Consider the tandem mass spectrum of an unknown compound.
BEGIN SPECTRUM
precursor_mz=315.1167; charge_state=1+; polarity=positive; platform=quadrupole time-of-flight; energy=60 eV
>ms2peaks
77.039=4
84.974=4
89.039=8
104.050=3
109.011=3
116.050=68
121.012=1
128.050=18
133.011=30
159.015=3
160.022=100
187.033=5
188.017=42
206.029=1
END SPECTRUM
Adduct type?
[M+H]+
State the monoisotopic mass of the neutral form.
314.1089
Elemental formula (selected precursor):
C17H19N2O2S+
Give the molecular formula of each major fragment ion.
188.017 C10H6NOS+, 187.033 C10H7N2S+, 160.022 C9H6NS+, 116.050 C8H6N+, 77.039 C6H5+
Peak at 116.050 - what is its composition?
C8H6N+
Which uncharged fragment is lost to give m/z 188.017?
C7H13NO
Diagnostic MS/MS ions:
77.039 = phenyl
Molecular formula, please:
C17H18N2O2S
Rings/DBs:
10
Which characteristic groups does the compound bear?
amide, benzene ring, morpholine, thiazole
Report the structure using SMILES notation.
C1CC2OCCN(C(=O)c3csc(-c4ccccc4)n3)C2C1
